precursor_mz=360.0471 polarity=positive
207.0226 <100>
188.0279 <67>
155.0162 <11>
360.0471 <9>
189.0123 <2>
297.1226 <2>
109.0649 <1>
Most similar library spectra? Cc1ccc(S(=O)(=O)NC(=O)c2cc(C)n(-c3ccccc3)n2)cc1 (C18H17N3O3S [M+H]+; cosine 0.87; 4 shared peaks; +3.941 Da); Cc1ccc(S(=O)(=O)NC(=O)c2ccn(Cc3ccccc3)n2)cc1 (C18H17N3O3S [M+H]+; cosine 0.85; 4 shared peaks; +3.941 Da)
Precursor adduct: [M+H]+
Determine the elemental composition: C16H13N3O3S2
Which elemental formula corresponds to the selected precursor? C16H14N3O3S2+
What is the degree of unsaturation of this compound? 12
Which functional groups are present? amide; sulfonamide; benzene ring; pyridine; thiazole
Molecular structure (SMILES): Cc1ccc(S(=O)(=O)NC(=O)c2csc(-c3ccccn3)n2)cc1
MS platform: Orbitrap ID-X
CE: NCE 15%
